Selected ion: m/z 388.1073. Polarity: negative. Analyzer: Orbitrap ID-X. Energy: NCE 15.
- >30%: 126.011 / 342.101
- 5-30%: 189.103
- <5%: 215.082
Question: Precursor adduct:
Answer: [M+HCOO]-
Question: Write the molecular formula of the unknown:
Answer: C18H18ClN3O2
Question: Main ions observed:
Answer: 342.101 C18H17ClN3O2-, 189.103 C11H13N2O-, 126.011 C6H5ClN-
Question: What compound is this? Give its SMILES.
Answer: O=C(Nc1cccc(N2CCCCC2=O)c1)Nc1ccccc1Cl
